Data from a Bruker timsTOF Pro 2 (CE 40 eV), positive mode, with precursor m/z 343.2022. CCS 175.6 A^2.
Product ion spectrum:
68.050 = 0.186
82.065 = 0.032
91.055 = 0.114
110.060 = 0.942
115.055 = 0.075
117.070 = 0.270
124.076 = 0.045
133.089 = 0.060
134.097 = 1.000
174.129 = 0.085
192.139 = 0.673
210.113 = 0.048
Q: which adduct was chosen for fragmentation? [M+H]+
Best-fit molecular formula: C20H26N2O3
Structure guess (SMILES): Cc1noc(C)c1CCC(=O)N1C(C)COC(c2ccccc2)C1C
Name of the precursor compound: 3-(3,5-dimethyl-1,2-oxazol-4-yl)-1-(3,5-dimethyl-2-phenylmorpholin-4-yl)propan-1-one
